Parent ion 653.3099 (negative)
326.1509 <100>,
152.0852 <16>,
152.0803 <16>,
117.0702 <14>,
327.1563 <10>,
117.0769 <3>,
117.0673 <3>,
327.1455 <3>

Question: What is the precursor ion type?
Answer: [2M-H]-
Question: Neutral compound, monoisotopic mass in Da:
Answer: 327.1583
Question: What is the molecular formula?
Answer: C18H21N3O3
Question: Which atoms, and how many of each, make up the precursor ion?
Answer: C36H41N6O6-
Question: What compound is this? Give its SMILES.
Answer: CC(C)n1ccc(C(=O)N2CC(C(=O)O)C(c3ccccc3)C2)n1
Question: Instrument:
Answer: Bruker timsTOF Pro 2
Question: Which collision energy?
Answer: 40 eV
Question: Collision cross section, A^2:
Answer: 252.3
